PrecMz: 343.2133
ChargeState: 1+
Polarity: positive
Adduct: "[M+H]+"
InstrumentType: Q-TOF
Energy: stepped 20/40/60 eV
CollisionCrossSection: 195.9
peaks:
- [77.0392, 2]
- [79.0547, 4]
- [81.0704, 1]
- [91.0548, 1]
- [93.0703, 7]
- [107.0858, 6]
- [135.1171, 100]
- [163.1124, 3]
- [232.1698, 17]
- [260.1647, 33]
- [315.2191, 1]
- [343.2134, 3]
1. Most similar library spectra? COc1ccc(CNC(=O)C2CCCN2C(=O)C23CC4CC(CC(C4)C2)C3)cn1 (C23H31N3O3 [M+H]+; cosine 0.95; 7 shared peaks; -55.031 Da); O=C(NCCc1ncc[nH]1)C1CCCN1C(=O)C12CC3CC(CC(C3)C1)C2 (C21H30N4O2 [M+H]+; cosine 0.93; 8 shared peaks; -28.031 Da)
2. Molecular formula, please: C19H26N4O2
3. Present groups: amide; pyrrolidine; pyrazole
4. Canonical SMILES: O=C(Nc1cn[nH]c1)C1CCCN1C(=O)C12CC3CC(CC(C3)C1)C2
